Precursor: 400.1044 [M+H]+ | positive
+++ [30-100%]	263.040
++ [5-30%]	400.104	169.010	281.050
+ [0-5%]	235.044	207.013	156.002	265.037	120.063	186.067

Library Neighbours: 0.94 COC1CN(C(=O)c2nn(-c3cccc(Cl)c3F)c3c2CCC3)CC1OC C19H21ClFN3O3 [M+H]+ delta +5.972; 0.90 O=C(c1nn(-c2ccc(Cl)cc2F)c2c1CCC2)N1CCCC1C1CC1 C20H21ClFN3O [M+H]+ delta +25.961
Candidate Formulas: C17H18FNO9 (+1.4 ppm), C18H17ClF3N3O2 (+2.5 ppm), C24H12F3N3 (-3.0 ppm), C20H16F2N3O2P (+5.8 ppm), C15H18ClN5O6 (+6.4 ppm); 176 CHNOPSFCl formulas within 10 ppm
Formula: C18H17ClF3N3O2
Precursor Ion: C18H18ClF3N3O2+
Smiles: O=C(c1nn(-c2cc(Cl)ccc2F)c2c1CCC2)N1CC(O)CC(F)(F)C1
Instrument: Bruker timsTOF Pro 2
Collision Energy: 20/40/60 eV combined
Ccs: 188.3
